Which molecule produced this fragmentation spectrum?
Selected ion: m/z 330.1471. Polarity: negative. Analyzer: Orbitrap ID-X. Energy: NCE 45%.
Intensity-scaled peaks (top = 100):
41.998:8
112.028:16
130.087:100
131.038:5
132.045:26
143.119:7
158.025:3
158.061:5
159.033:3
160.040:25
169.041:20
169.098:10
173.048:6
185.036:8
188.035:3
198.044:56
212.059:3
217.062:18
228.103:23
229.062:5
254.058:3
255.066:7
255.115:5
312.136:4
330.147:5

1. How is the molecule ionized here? [M-H]-
2. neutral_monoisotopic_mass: 331.1532
3. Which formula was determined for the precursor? C17H20N3O4-
4. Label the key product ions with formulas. 217.062 C11H9N2O3-, 198.044 C11H6N2O2-, 169.098 C8H13N2O2-, 169.041 C10H5N2O-, 160.040 C9H6NO2-, 132.045 C8H6NO-, 112.028 C4H4N2O2-, 41.998 CNO-
5. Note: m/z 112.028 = C4H4N2O2-
6. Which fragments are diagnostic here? 41.998 = cyanate
7. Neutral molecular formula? C17H21N3O4
8. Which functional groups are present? amide, pyridine, furan
9. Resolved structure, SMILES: CNC(=O)C(CC(C)C)NC(=O)c1ccc(-c2ccco2)[nH]c1=O
